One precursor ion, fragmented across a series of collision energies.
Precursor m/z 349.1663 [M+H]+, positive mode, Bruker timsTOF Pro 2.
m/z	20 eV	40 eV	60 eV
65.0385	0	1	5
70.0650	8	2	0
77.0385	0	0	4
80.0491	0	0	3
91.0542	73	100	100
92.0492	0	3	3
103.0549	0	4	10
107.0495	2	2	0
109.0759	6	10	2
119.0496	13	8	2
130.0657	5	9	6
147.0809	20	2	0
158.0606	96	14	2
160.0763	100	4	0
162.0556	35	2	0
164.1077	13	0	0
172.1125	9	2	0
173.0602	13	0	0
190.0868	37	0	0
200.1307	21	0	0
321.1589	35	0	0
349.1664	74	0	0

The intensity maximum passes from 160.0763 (C10H10NO+) at low energy to 91.0542 (C7H7+) at high energy.
Q: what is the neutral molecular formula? C20H20N4O2
Q: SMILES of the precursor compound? C1C(Oc2ccccc2)CCN1C(=O)c1cn(Cc2ccccc2)nn1
